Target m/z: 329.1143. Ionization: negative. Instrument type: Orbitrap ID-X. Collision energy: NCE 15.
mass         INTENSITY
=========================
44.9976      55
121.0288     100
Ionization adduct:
[M+HCOO]-
Neutral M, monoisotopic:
284.1161
Give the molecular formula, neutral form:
C16H16N2O3
SMILES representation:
O=C(NCCCOC(=O)c1ccccc1)c1ccncc1
